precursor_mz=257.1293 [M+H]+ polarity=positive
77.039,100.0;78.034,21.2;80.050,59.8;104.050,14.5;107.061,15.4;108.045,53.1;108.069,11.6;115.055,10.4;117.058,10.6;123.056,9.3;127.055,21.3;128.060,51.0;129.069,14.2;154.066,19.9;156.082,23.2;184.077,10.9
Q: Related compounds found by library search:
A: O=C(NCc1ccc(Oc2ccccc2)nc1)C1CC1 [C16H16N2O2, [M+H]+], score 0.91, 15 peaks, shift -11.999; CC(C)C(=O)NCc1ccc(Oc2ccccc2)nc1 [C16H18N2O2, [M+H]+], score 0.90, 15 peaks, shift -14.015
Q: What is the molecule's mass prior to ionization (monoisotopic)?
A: 256.1212
Q: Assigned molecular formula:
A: C15H16N2O2
Q: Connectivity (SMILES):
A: CCC(=O)NCc1ccc(Oc2ccccc2)nc1
Q: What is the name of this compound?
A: N-[(6-phenoxypyridin-3-yl)methyl]propanamide
Q: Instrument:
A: Bruker timsTOF Pro 2
Q: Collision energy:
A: 60 eV
Q: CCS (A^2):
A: 162.4
